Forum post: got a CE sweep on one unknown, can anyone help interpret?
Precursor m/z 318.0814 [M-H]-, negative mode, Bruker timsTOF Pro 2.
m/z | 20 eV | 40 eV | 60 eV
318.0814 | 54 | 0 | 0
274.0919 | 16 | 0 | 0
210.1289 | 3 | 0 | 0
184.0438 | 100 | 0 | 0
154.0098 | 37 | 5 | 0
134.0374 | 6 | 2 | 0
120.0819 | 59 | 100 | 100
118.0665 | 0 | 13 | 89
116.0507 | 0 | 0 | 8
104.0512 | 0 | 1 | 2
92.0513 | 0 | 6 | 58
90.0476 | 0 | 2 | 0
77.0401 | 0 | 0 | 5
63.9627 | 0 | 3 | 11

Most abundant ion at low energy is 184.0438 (C8H10NO2S-); at high energy it is 120.0819 (C8H10N-).
FORMULA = C16H17NO4S
NAME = 3-[ethyl(phenyl)sulfamoyl]-4-methylbenzoic acid
SMILES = CCN(c1ccccc1)S(=O)(=O)c1cc(C(=O)O)ccc1C
